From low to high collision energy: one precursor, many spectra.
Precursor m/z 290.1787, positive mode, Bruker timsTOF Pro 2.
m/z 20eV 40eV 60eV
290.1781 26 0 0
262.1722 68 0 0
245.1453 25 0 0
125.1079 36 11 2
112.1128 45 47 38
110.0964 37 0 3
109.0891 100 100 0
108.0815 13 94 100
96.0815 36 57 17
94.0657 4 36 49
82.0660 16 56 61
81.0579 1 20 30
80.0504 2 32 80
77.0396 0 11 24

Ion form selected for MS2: [M+H]+. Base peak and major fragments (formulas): 112.1128 C7H14N+; 110.0964 C7H12N+; 96.0815 C6H10N+; 82.0660 C5H8N+; 77.0396 C6H5+. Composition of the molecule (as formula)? C15H20FN5. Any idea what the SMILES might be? C1CC(CCn2nnc(-c3ccc(F)c(C)c3)n2)CCN1. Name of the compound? 4-{2-[5-(4-fluoro-3-methylphenyl)-2H-1,2,3,4-tetrazol-2-yl]ethyl}piperidine.
